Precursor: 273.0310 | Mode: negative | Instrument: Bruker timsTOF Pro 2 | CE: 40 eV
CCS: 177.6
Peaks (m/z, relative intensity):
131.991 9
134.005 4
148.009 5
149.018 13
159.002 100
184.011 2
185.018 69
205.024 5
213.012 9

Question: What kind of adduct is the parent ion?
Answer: [M-H]-
Question: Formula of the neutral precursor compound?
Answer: C11H9F3N2OS
Question: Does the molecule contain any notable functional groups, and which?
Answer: amide; benzene ring; trifluoromethyl
Question: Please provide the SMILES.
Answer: FC(F)(F)CCC(=O)Nc1ccc2sncc2c1
